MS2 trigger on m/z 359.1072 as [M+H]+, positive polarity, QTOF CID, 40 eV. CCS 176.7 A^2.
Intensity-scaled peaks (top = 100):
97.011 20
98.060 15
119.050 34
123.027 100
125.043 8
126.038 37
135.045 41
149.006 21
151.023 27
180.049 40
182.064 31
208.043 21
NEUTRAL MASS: 358.0987
FORMULA: C18H18N2O4S
RDBE: 11
SMILES: CN1C(=O)CC(C(=O)NCc2cccc(C(=O)O)c2)C1c1cccs1
